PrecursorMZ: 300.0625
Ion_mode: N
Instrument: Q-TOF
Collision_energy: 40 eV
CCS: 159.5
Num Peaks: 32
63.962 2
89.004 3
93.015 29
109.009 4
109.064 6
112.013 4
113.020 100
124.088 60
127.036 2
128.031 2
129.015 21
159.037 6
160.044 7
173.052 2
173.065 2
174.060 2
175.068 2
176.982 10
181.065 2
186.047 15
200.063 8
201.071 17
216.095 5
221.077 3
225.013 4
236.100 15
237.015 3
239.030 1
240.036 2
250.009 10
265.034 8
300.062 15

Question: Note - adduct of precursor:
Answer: [M-H]-
Question: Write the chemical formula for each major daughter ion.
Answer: 250.009 C10H5FN3O2S-, 176.982 C6H3F2O2S-, 124.088 C6H10N3-, 113.020 C6H3F2-, 93.015 C6H2F-
Question: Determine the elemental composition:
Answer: C12H13F2N3O2S
Question: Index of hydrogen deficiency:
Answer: 7
Question: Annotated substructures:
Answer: sulfonamide, benzene ring, pyrazole, aryl fluoride
Question: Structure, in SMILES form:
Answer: n1c(C)c(C)c(NS(=O)(=O)c2cc(F)ccc2F)n1C
